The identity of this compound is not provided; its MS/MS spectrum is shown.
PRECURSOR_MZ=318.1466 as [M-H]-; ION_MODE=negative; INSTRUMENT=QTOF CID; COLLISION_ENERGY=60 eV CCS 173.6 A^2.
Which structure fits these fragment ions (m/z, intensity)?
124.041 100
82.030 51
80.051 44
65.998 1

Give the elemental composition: C16H21N3O4
Candidate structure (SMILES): Cc1cc(O)cc(=O)n1CCC(=O)N1CCCC2C(=O)NCC21
